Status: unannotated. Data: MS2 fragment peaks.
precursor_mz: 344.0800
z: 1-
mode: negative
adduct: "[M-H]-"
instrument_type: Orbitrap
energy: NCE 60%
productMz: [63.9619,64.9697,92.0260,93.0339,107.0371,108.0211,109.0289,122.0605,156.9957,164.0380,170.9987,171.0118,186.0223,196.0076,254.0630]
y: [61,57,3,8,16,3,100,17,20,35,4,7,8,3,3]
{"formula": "C14H19NO7S", "smiles": "COc1cc(S(=O)(=O)NC2CCCOC2)cc(C(=O)O)c1OC"}
